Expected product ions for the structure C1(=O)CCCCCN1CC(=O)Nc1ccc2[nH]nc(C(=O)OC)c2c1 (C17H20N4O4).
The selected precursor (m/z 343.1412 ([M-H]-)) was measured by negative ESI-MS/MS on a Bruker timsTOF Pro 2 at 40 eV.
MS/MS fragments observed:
Product m/z,rel. int.
190.062,1.00
343.141,0.92
189.054,0.56
131.025,0.15
158.036,0.15
216.041,0.12
244.121,0.06
255.114,0.06
131.048,0.06
311.115,0.06
174.020,0.05
146.072,0.02
CCS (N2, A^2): 260.7
